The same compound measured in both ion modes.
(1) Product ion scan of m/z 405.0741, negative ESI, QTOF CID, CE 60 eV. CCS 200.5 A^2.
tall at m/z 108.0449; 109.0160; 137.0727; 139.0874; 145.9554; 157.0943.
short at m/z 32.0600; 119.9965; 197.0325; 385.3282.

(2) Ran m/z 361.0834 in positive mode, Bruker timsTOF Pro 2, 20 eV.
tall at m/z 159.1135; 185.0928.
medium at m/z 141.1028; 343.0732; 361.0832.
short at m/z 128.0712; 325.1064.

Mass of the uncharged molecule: 360.0759 from 405.0741 as [M+HCOO]-; 360.0761 from 361.0834 as [M+H]+.
Formula	C14H18Cl2N4O3
Fragments	from the [M+H]+ precursor, 343.0732 C14H17Cl2N4O2+; 185.0928 C8H13N2O3+; 159.1135 C7H15N2O2+; 141.1028 C7H13N2O+; 128.0712 C6H10NO2+
Smiles	CNC(=O)CC1CN(C(=O)NCc2c(Cl)cncc2Cl)CC1O
